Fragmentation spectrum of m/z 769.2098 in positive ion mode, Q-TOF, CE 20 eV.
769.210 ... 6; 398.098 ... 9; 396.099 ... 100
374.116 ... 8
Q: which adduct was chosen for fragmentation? [2M+Na]+
Monoisotopic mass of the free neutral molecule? 373.1096
Based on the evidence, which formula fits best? C18H19N3O4S
PRECURSOR_FORMULA: C36H38N6NaO8S2+
